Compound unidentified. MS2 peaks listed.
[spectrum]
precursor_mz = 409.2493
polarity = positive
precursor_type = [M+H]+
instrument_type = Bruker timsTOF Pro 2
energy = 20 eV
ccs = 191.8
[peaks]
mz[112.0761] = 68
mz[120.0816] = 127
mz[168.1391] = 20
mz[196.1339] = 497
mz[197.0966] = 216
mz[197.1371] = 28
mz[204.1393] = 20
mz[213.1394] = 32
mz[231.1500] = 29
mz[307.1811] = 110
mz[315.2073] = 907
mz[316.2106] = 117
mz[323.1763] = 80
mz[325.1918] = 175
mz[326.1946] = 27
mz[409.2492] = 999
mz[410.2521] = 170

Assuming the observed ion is [M+H]+, M is 409.2493 - 1.0073 = 408.2420 Da.
At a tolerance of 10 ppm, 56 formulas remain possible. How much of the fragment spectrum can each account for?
C18H32N8OS +0.1 ppm, 84%
C25H32N2O3 +1.8 ppm, 87%
C19H33N6O2P +4.3 ppm, 87%
C18H29FN8O2 +5.6 ppm, 87%
Tied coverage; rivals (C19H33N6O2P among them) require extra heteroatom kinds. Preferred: C25H32N2O3, +1.8 ppm, RDBE 11.
Explained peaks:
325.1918 C20H25N2O2+, loss of C5H8O
323.1763 C20H23N2O2+, loss of C5H10O
315.2073 C19H27N2O2+, loss of C6H6O
307.1811 C20H23N2O+, loss of C5H10O2
197.0966 C14H13O+, loss of C11H20N2O2
196.1339 C11H18NO2+, loss of C14H15NO
120.0816 C8H10N+, loss of C17H23NO3
Output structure CC(C)(C)C(=O)N1CCC(C(=O)NCc2ccc(COc3ccccc3)cc2)CC1, formula C25H32N2O3.
